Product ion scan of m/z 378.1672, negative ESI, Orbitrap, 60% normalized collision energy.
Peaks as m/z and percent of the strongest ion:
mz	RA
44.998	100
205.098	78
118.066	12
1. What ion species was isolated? [M+HCOO]-
2. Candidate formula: C17H23N3O4
3. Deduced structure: COC(=O)N1CCc2ccc(NC(=O)NC3CCOCC3)cc2C1
